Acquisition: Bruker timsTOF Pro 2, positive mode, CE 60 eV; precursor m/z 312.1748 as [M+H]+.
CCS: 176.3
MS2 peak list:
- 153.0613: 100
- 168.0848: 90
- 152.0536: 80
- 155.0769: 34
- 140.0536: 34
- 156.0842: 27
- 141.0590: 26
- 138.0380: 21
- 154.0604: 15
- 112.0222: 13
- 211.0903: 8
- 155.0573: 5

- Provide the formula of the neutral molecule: C15H25N3O2S
- Can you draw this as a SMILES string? O1CCC(CNC(=O)NCCc2nc(C(C)(C)C)cs2)C1
